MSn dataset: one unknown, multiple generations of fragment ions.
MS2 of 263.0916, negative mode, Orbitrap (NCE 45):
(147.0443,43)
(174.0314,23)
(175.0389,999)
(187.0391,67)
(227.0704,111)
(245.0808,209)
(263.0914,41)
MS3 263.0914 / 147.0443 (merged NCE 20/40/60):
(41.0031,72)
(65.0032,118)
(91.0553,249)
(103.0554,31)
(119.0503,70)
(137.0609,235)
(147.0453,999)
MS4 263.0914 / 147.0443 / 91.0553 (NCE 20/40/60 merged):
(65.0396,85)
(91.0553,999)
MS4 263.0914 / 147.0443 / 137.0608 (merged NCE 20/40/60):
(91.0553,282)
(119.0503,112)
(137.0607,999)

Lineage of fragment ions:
C14H15O5-, minus C5H8O3 gives C9H7O2-, minus C2O2 gives C7H7-
{"adduct": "[M-H]-", "formula": "C14H16O5", "class": "Phenylpropanoids and polyketides / Coumarins and derivatives", "name": "(+)-Peusedanol", "smiles": "CC(C)(O)C(O)Cc1cc2ccc(=O)oc2cc1O"}
